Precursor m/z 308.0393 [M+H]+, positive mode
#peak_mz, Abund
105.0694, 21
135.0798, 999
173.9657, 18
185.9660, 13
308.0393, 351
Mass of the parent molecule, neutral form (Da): 307.0320. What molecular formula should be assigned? C13H14BrN3O. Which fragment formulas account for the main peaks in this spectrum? 135.0798 C9H11O+. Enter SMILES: COc1cccc(CCNc2ncc(Br)cn2)c1. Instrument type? Orbitrap ID-X. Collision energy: NCE 20%.
